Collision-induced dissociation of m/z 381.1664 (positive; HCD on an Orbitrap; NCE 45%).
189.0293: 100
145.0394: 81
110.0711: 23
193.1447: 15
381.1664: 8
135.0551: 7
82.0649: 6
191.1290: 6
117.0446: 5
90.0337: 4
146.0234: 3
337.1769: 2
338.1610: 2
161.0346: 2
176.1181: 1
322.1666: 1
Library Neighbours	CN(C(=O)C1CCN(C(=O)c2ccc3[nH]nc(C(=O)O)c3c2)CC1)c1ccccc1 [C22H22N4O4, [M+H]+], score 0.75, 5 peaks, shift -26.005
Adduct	[M+H]+
Neutral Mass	380.1597
Formula	C19H20N6O3
Precursor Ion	C19H21N6O3+
Smiles	O=C(c1cccc(-c2noc(=O)[nH]2)c1)N1CCC(c2nnc3n2CCC3)CC1
